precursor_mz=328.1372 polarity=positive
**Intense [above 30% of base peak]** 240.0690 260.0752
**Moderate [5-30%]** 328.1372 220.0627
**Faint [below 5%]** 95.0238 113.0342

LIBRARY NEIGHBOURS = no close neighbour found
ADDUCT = [M+H]+
NEUTRAL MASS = 327.1307
FORMULA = C14H16F3N5O
GROUPS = amide, pyrazole, trifluoromethyl
SMILES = Cn1cc(NC(=O)c2ccnn2C2CCCC2)c(C(F)(F)F)n1
INSTRUMENT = Orbitrap ID-X
COLLISION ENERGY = 15% (normalized)
